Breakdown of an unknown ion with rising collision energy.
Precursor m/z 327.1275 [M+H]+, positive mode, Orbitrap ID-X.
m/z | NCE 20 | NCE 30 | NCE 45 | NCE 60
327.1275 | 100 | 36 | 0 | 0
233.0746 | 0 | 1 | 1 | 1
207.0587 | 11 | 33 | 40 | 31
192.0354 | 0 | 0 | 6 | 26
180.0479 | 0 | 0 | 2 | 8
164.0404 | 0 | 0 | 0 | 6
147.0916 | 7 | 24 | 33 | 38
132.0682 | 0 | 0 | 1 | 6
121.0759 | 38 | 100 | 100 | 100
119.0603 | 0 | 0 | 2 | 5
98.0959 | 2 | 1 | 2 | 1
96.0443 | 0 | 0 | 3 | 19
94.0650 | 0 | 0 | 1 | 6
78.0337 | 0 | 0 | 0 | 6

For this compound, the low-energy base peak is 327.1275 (C17H19N4OS+) and the high-energy base peak is 121.0759 (C7H9N2+).
1. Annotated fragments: 207.0587 C10H11N2OS+, 192.0354 C9H8N2OS+, 147.0916 C9H11N2+, 121.0759 C7H9N2+
2. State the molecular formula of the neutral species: C17H18N4OS
3. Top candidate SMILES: COc1ccc2sc(N3CCN(c4ccccn4)CC3)nc2c1
4. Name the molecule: 5-methoxy-2-[4-(pyridin-2-yl)piperazin-1-yl]-1,3-benzothiazole
